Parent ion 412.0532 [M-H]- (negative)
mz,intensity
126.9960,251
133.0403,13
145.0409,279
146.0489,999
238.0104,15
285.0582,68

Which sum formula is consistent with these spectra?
C20H16ClN3O3S
Hydrogen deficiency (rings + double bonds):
14
Structure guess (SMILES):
Cc1nc(COc2ccc(Cl)cc2)sc1C(=O)N1CC(=O)Nc2ccccc21
Instrument:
Bruker timsTOF Pro 2
Collision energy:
40 eV
Collision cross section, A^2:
198.7
